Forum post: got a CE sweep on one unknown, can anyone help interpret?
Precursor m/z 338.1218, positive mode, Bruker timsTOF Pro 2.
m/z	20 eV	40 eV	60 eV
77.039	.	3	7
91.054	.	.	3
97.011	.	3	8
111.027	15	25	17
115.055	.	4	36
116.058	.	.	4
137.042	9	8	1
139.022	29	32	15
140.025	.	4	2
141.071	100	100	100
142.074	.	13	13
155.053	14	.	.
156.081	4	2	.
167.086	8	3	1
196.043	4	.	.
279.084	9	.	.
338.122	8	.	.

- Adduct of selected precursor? [M+H]+
- What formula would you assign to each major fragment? 155.053 C8H11OS+; 141.071 C11H9+; 139.022 C7H7OS+; 111.027 C6H7S+
- Elemental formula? C20H19NO2S
- What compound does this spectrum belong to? N-[(naphthalen-2-yl)methyl]-2-{4H,5H,7H-thieno[2,3-c]pyran-7-yl}acetamide
- Structure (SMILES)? c12sccc1CCOC2CC(=O)NCc1ccc2ccccc2c1
